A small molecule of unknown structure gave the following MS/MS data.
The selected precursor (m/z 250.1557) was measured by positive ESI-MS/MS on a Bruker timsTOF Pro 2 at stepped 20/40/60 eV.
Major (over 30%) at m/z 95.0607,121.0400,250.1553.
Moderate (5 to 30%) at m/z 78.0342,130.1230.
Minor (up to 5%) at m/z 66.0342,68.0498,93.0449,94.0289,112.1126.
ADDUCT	[M+H]+
NEUTRAL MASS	249.1477
PRECURSOR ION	C13H20N3O2+
FRAGMENTS	130.1230 C7H16NO+, 121.0400 C6H5N2O+, 95.0607 C5H7N2+, 78.0342 C5H4N+, 68.0498 C4H6N+
FORMULA	C13H19N3O2
GROUPS	alcohol, urea, pyridine
SMILES	CC1(CO)CCCC1NC(=O)Nc1cccnc1
